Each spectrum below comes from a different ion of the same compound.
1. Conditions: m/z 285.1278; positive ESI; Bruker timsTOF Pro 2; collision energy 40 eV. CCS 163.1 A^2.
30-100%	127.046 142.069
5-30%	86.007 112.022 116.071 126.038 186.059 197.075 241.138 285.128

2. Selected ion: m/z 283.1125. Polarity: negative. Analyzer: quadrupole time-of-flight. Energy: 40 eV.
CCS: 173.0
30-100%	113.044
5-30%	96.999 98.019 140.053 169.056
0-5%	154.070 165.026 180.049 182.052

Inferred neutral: 284.1205 from 285.1278 as [M+H]+; 284.1198 from 283.1125 as [M-H]-
Molecular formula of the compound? C13H20N2O3S
Major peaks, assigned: from the [M+H]+ precursor, 197.075 C9H13N2OS+; 142.069 C7H12NS+; 127.046 C6H9NS+; 126.038 C6H8NS+; 116.071 C5H10NO2+
Molecular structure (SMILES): s1cnc(C(C)(C)C)c1C(=O)N(CCC)CC(=O)O
